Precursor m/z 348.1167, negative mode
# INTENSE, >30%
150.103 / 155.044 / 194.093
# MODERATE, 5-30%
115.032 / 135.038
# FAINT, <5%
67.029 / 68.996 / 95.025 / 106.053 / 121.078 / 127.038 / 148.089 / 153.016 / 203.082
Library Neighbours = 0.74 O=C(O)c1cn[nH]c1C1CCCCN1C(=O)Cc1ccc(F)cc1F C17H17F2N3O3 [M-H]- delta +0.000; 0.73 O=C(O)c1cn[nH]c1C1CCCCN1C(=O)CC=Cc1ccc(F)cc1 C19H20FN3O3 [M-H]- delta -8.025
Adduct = [M-H]-
Candidate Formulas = C17H17F2N3O3 (+0.5 ppm), C9H21F2N5O5S (+2.4 ppm), C12H26ClF2N3S2 (+4.3 ppm), C10H20N7O5P (-6.8 ppm); 78 CHNOPSFCl formulas within 10 ppm
Formula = C17H17F2N3O3
Fragments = 194.093 C9H12N3O2-; 150.103 C8H12N3-; 67.029 C3H3N2-
Smiles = O=C(O)c1cn[nH]c1C1CCCCN1C(=O)Cc1cccc(F)c1F
Instrument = Bruker timsTOF Pro 2
Collision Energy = 40 eV
Ccs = 175.7
